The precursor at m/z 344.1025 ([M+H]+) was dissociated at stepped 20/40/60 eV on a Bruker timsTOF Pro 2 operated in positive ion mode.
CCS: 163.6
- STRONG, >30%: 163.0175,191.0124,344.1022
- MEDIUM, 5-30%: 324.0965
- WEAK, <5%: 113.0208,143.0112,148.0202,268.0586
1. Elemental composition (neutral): C15H13F4N3O2
2. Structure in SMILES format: Cc1noc(C2CCN(C(=O)c3c(F)cccc3C(F)(F)F)C2)n1
